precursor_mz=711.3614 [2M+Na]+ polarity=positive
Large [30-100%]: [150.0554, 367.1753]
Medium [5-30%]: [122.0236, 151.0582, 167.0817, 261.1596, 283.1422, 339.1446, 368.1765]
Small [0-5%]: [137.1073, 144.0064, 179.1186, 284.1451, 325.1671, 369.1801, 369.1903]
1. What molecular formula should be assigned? C18H24N4O3
2. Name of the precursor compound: 2-ethoxy-N-[1-(5-methyl-1,2,4-oxadiazol-3-yl)cycloheptyl]pyridine-3-carboxamide
3. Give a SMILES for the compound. CCOc1ncccc1C(=O)NC1(c2noc(C)n2)CCCCCC1
4. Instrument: Bruker timsTOF Pro 2
5. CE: 60 eV
6. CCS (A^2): 270.9
